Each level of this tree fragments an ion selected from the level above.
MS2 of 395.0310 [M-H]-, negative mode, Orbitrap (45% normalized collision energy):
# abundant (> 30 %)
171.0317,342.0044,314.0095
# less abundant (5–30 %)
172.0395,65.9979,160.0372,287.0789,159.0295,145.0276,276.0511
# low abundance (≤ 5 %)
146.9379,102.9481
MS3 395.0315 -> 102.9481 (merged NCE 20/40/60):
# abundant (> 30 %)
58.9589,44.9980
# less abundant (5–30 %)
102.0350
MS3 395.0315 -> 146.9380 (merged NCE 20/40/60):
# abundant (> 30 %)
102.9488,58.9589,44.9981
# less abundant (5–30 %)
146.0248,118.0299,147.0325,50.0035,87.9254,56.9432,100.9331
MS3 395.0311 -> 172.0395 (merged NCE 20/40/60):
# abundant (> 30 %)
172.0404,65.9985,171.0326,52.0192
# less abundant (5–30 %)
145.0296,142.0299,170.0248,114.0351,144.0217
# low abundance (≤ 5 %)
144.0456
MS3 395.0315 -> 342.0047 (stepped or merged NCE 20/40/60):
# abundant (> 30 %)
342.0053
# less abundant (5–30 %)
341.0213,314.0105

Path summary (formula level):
C17H10F3N2O4S- -(C7H4F3NO2S)-> C10H6NO2-
C17H10F3N2O4S- -(FH4NO)-> C17H6F2NO3S-
Which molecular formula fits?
C17H11F3N2O4S
SMILES:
O=S(=O)(Nc1cccc(C(F)(F)F)c1)c1ccc2c(c1)-c1oncc1CO2
